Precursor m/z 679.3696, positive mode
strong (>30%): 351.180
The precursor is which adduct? [2M+Na]+. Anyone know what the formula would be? C18H24N4O2. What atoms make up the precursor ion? C36H48N8NaO4+. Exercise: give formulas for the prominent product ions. 351.180 C18H24N4NaO2+. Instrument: Bruker timsTOF Pro 2. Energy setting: 40 eV. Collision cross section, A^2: 267.0.
